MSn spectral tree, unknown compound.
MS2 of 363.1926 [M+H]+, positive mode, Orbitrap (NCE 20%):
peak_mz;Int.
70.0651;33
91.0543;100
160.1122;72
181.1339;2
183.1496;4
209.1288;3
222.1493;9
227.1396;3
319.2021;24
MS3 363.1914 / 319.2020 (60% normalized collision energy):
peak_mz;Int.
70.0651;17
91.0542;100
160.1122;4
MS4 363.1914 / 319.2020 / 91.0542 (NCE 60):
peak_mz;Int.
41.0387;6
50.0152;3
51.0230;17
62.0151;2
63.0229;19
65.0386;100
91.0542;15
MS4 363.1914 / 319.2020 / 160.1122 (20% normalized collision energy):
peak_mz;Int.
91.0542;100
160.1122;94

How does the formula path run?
C19H27N2O5+, minus CO2 gives C18H27N2O3+, minus C11H20N2O3 gives C7H7+
C19H27N2O5+, minus CO2 gives C18H27N2O3+, minus C7H13NO3 gives C11H14N+
Question: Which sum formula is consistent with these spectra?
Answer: C19H26N2O5
Question: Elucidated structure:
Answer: CC(C)CC(NC(=O)C1CCCN1C(=O)OCc1ccccc1)C(=O)O
Question: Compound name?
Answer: Prolylleucine
